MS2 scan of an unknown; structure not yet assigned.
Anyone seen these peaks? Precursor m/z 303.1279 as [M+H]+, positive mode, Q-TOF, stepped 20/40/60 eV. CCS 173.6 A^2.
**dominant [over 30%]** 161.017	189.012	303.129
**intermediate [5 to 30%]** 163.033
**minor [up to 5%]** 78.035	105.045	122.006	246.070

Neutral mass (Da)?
302.1201
Molecular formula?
C15H18N4OS
Anyone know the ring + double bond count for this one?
9
Which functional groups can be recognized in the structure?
amide; secondary amine; pyridine; piperazine; thiazole
Identify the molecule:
3,5-dimethyl-1-[2-(pyridin-2-yl)-1,3-thiazole-5-carbonyl]piperazine
Q: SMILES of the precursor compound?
CC1CN(C(=O)c2cnc(-c3ccccn3)s2)CC(C)N1
